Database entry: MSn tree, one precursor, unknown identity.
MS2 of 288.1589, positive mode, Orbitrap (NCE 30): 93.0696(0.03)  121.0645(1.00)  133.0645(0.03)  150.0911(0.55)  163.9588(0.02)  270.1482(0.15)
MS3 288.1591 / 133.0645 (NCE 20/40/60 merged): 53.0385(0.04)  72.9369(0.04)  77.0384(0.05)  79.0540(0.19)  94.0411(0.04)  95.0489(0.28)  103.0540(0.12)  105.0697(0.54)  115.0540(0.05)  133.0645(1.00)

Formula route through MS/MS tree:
C17H22NO3+, minus C8H13NO2 gives C9H9O+
adduct: [M+H]+
formula: C17H21NO3
class: Benzene and substituted derivatives / Phenethylamines
smiles: Oc1ccc(CCNC(C)C(O)c2ccc(O)cc2)cc1
name: ritodrine
